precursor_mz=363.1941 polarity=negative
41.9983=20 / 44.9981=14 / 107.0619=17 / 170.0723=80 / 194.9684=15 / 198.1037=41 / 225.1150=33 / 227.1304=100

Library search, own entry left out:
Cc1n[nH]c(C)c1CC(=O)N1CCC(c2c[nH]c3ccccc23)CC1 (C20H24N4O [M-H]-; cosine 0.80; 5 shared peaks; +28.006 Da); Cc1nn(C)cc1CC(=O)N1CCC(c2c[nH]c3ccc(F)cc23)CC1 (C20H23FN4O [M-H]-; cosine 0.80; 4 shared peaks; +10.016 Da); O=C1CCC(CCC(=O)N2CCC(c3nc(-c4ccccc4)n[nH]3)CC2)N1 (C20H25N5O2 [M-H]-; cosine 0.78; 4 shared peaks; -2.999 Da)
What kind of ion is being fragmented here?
[M-H]-
Neutral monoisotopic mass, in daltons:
364.2012
Formula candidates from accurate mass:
C20H24N6O (+0.6 ppm), C18H33ClO5 (-0.8 ppm), C19H34ClFOS (+3.0 ppm), C19H28F4O2 (-3.2 ppm); 24 CHNOPSFCl formulas within 5 ppm
Molecular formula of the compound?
C20H24N6O
If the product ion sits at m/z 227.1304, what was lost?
C7H8N2O
Structural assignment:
CC(C)(C(=O)N1CCC(c2nc(-c3ccccc3)n[nH]2)CC1)c1cnc[nH]1
Instrument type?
Orbitrap ID-X
Collision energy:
60% (normalized)
